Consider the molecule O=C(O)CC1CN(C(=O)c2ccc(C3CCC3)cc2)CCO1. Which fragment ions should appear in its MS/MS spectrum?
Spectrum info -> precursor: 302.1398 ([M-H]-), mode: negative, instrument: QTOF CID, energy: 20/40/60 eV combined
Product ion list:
103.0556(40)
131.0868(291)
147.0448(40)
175.0764(999)
218.1188(64)
302.1405(264)
CCS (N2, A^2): 181.0
